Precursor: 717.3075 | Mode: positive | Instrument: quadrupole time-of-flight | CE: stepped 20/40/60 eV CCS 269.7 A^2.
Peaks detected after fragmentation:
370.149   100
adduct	[2M+Na]+
formula	C16H21N5O4
